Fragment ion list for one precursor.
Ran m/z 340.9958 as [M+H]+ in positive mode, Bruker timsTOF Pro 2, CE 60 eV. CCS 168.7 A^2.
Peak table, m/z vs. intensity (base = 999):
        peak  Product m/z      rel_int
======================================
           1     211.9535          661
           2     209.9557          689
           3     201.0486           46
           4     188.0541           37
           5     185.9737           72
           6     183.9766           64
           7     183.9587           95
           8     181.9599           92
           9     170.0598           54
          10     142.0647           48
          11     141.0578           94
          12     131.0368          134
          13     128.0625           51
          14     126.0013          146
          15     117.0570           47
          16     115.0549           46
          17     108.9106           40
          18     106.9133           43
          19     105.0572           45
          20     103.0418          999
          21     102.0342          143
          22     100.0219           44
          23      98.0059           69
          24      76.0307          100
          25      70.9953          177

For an [M+H]+ ion, the uncharged species has mass 340.9958 - 1.0073 = 339.9885 Da.
Elemental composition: C13H13BrN2O2S, +1.2 ppm, RDBE 8.
Product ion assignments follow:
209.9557 C8H5BrNO+, loss of C5H9NOS
201.0486 C11H9N2S+, loss of C2H5BrO2
183.9766 C7H7BrN+, loss of C6H7NO2S
181.9599 C7H5BrN+, loss of C6H9NO2S
126.0013 C5H4NOS+, loss of C8H10BrNO
117.0570 C8H7N+, loss of C5H7BrNO2S
105.0572 C7H7N+, loss of C6H7BrNO2S
100.0219 C4H6NS+, loss of C9H8BrNO2
98.0059 C4H4NS+, loss of C9H10BrNO2
Substructures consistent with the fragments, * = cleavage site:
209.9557 *Cc1c(Br)cccc1NC(*)=O
183.9766 *Cc1c(Br)cccc1N*
181.9599 *Cc1c(Br)cccc1N*
126.0013 *C(=O)c1scnc1C
The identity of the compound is COCc1c(Br)cccc1NC(=O)c1scnc1C, formula C13H13BrN2O2S.
